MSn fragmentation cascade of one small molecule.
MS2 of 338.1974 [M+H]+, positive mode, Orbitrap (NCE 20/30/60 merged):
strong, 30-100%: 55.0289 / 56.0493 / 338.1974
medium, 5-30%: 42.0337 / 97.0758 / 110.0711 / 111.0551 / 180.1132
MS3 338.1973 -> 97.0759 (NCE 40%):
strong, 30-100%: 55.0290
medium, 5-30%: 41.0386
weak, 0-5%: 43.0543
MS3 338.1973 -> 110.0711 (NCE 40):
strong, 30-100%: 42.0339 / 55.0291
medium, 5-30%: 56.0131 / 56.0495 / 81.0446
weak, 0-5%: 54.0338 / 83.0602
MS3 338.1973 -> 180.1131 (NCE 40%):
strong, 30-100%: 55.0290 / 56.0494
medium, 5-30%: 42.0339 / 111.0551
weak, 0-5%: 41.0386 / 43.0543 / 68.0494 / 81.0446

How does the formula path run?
C19H24N5O+ -(C14H15N3O)-> C5H9N2+
C19H24N5O+ -(C14H16N2O)-> C5H8N3+
C19H24N5O+ -(C10H10N2)-> C9H14N3O+
1. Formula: C19H23N5O
2. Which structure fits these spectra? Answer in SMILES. CC(C)c1noc(CN2CC(n3c(C4CC4)nc4ccccc43)C2)n1
